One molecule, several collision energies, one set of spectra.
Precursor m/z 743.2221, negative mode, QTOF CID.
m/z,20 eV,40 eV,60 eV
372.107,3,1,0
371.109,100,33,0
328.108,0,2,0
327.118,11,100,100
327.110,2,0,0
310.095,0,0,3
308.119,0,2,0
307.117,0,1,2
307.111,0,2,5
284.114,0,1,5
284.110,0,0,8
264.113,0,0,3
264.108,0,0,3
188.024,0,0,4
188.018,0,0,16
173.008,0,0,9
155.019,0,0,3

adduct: [2M-H]-
formula: C16H21FN2O5S
smiles: c1(F)c(C(=O)O)cc(C)cc1S(=O)(=O)N1CCCC(CC(N)=O)CC1
